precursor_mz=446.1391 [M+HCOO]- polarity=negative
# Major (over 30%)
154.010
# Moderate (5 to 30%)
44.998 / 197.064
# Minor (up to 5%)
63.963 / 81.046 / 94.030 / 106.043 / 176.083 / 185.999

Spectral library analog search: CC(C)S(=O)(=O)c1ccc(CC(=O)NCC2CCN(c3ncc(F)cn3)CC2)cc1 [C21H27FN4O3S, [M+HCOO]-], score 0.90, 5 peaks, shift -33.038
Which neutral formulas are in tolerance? C20H23N3O4S (-0.1 ppm), C15H21ClF5N5 (+0.8 ppm), C14H26Cl2F5N3 (-3.7 ppm), C21H24NO5P (+4.2 ppm); 71 CHNOPSFCl formulas within 5 ppm
What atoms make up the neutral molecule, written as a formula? C20H23N3O4S
Connectivity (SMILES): C(=O)(Cc1ccc(S(=O)(=O)C(C)C)cc1)NCc1ccc(-c2ccnn2C)o1
MS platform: Orbitrap ID-X
Collision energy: NCE 60
